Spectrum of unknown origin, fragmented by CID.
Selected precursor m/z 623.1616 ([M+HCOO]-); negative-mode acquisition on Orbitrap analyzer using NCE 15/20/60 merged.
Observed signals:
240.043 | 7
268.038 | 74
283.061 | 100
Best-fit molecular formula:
C27H30O14
State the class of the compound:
Phenylpropanoids and polyketides > Isoflavonoids
Tentative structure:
COc1cc2c(=O)c(-c3ccc(O)cc3)coc2cc1OC1OC(COC2OCC(O)C(O)C2O)C(O)C(O)C1O
State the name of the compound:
6''-O-xylosyl-glycitin
